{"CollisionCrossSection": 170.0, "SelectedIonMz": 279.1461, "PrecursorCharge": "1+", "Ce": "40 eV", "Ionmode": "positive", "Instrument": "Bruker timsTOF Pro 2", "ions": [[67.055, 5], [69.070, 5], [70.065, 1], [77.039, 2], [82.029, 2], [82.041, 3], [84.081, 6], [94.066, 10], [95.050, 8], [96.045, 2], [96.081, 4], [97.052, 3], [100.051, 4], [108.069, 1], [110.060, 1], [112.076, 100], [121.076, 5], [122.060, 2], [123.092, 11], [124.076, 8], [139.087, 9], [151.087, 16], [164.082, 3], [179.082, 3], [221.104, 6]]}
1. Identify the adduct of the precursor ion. [M+H]+
2. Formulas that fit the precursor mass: C13H18N4O3 (+3.4 ppm), C13H18F4N2 (-6.4 ppm), C12H22O7 (+8.2 ppm), C8H16F2N8O (-9.7 ppm); 14 CHNOPSFCl formulas within 10 ppm
3. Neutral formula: C13H18N4O3
4. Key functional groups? methoxy; pyrimidine
5. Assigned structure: COC(C)c1noc(Cn2cnc(C(C)C)cc2=O)n1
